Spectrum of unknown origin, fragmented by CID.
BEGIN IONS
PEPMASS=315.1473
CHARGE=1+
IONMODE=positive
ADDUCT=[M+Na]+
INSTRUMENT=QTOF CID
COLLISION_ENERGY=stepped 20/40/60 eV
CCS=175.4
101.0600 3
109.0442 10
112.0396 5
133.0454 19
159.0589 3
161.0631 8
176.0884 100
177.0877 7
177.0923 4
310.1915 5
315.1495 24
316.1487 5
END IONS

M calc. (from [M+Na]+): 315.1473 - 22.9892 = 292.1581 Da
Only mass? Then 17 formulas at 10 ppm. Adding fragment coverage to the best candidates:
C16H21FN2O2 -2.1 ppm, 94%
C9H18F2N8O +3.1 ppm, 83%
C11H24N4O3S +4.0 ppm, 81%
C12H17FN8 +7.0 ppm, 89%
C16H21FN2O2 was retained as the molecular formula: -2.1 ppm, RDBE 7, best fragment agreement.
Identify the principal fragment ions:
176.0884 C11H11FN+, loss of C5H10NNaO2
161.0631 C10H8FN+, loss of C6H13NNaO2
133.0454 C9H6F+, loss of C7H15N2NaO2
112.0396 C5H6NO2+, loss of C11H15FNNa
109.0442 C7H6F+, loss of C9H15N2NaO2; fluorobenzyl
The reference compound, CCC(NC(=O)C1CCCC(=O)N1)c1ccc(C)c(F)c1, has the formula C16H21FN2O2.
